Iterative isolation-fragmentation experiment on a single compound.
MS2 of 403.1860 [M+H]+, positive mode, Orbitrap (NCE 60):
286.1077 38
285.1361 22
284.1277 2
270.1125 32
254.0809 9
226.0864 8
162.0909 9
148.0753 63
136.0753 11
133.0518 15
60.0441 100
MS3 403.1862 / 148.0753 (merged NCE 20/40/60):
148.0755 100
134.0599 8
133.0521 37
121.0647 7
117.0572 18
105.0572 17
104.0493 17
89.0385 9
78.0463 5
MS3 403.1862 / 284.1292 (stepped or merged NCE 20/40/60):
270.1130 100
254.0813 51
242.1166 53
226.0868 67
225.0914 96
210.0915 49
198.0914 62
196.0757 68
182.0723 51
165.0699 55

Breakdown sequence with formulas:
C21H27N2O6+, minus C12H17NO5 gives C9H10NO+
C21H27N2O6+, minus C4H9NO3 gives C17H18NO3+
1. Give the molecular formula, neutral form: C21H26N2O6
2. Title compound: Ombrabulin
3. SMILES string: COc1ccc(C=Cc2cc(OC)c(OC)c(OC)c2)cc1NC(=O)C(N)CO
